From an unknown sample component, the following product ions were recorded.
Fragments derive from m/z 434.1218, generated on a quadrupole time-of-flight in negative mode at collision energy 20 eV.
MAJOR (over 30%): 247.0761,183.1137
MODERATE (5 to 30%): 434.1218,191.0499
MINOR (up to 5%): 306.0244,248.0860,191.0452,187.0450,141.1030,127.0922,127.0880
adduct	[M-H]-
formula	C20H25N3O4S2
smiles	CC(=O)N1CCN(C(=O)C(C)S(=O)(=O)Cc2csc(Cc3ccccc3)n2)CC1
